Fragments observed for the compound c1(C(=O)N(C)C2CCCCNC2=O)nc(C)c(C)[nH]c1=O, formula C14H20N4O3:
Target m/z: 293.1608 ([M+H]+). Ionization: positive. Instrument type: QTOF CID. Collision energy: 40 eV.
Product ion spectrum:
82.0288,5 C4H4NO+
84.0810,100 C5H10N+
95.0610,11 C5H7N2+
96.0441,2 C5H6NO+
98.0968,44 C6H12N+
115.1238,2 C6H15N2+
123.0557,91 C6H7N2O+
143.1183,23 C7H15N2O+
151.0509,25 C7H7N2O2+
164.0830,5 C8H10N3O+
182.0936,3 C8H12N3O2+
